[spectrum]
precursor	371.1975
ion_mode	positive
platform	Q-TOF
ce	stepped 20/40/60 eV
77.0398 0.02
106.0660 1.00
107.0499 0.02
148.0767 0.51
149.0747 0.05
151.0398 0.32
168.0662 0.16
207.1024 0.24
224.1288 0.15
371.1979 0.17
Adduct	[M+H]+
Formula	C21H26N2O4
Groups	amide; methoxy; benzene ring
Smiles	COc1ccc(C(=O)NCc2ccc(NC(C)=O)cc2)c(OCC(C)C)c1
